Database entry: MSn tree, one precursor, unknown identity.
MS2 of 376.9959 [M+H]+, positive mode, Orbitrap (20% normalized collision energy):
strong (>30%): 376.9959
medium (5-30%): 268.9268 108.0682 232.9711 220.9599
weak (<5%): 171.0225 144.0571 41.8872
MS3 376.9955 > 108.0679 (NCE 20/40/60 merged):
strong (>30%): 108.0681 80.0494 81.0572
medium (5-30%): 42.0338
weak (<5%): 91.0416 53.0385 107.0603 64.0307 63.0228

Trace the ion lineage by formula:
C16H14BrN2O2S+ -(C10H6BrO2S)-> C6H8N2+
Composition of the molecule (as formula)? C16H13BrN2O2S. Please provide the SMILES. Cc1cccc(NS(=O)(=O)c2ccc(Br)c3ccccc23)n1.
